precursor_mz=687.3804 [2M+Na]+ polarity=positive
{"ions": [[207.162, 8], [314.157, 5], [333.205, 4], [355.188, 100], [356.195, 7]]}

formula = C16H24N6O2
fragments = 207.162 C11H19N4+
smiles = n1oc(NC(=O)CN2CCCC(Cn3nc(C)nc3C)C2)cc1C
instrument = Bruker timsTOF Pro 2
collision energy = stepped 20/40 eV
